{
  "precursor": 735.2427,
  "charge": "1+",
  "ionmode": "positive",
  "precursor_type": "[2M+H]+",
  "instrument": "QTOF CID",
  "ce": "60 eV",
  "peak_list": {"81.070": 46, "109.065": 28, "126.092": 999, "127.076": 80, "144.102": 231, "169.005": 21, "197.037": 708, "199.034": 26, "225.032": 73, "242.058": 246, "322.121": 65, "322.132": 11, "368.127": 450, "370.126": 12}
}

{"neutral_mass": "367.1187", "formula": "C18H22ClNO5", "rdbe": "8", "smiles": "O=C(O)C1CCC(NC(=O)Cc2cc(Cl)c3c(c2)OCCCO3)CC1", "name": "4-[2-(9-chloro-3,4-dihydro-2H-1,5-benzodioxepin-7-yl)acetamido]cyclohexane-1-carboxylic acid"}
